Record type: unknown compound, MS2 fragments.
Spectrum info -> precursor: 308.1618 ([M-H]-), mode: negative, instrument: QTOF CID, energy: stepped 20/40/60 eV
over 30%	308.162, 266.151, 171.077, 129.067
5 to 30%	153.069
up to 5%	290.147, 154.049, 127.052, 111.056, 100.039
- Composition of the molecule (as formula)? C15H23N3O4
- Which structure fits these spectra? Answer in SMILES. CCc1noc(CC)c1CNC(=O)C1CC(O)CN1C(C)=O
- Which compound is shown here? (2R,4R)-1-acetyl-N-[(3,5-diethyl-1,2-oxazol-4-yl)methyl]-4-hydroxypyrrolidine-2-carboxamide
